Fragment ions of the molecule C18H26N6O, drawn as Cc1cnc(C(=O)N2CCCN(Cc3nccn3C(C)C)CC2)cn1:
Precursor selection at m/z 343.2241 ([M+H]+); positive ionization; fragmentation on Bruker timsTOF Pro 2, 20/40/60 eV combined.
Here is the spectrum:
81.0448 (0.70) [C4H5N2+]  93.0448 (0.24) [C5H5N2+]  112.0998 (0.03) [C6H12N2+]  121.0400 (0.06) [C6H5N2O+]  123.0922 (0.91) [C7H11N2+]  150.0662 (0.02) [C7H8N3O+]  160.0873 (0.03) [C9H10N3+]  178.0982 (0.06) [C9H12N3O+]  190.0982 (0.67) [C10H12N3O+]  233.1407 (0.17) [C12H17N4O+]  343.2247 (1.00) [C18H27N6O+]
Collision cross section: 183.4
